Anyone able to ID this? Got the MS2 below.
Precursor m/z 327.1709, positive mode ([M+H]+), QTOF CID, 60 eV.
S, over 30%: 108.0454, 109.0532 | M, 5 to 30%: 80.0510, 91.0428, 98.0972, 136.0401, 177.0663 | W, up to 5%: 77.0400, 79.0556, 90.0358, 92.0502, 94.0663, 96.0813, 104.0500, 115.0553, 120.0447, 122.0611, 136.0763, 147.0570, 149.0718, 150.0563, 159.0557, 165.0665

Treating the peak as [M+H]+ leaves a neutral of 327.1709 - 1.0073 = 326.1636 Da.
Of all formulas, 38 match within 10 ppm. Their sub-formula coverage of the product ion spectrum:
C12H22N8OS -0.3 ppm, 100%
C19H22N2O3 +1.8 ppm, 100%
C13H23N6O2P +4.9 ppm, 100%
C12H19FN8O2 +6.5 ppm, 100%
C14H20F2N6O -9.3 ppm, 100%
Tied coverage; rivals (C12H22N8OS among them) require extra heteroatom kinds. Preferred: C19H22N2O3, +1.8 ppm, RDBE 10.
Working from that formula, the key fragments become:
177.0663 C9H9N2O2+, loss of C10H14O
136.0401 C7H6NO2+, loss of C12H17NO
115.0553 C9H7+, loss of C10H16N2O3
109.0532 C6H7NO+, loss of C13H16NO2
108.0454 C6H6NO+, loss of C13H17NO2
98.0972 C6H12N+, loss of C13H11NO3
92.0502 C6H6N+, loss of C13H17NO3
91.0428 C6H5N+, loss of C13H18NO3
80.0510 C5H6N+, loss of C14H17NO3
Annotation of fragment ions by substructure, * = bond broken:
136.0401 *C(=O)c1cc(C)nc(O)c1
109.0532 *c1cc(C)nc(O)c1
108.0454 *c1cc(C)nc(O)c1
98.0972 *CC1CCCN(*)C1
It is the C19H22N2O3 compound drawn as Cc1cc(C(=O)N2CCCC(COc3ccccc3)C2)cc(O)n1.
